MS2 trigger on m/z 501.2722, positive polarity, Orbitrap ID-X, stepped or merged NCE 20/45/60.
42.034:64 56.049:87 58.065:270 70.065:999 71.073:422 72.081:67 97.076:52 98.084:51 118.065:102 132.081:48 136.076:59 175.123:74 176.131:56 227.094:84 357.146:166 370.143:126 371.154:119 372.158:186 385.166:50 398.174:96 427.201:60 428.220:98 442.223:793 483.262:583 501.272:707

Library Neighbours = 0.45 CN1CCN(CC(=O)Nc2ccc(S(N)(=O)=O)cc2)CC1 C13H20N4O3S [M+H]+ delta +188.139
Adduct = [M+H]+
Formula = C27H32N8O2
Fragments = 483.262 C27H31N8O+, 71.073 C4H9N+, 70.065 C4H8N+
Rdbe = 16
Smiles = CC(C)(O)c1cccc(-n2c3nc(Nc4ccc(N5CCN(C)CC5)cc4)ncc3c(=O)n2CC=C)n1
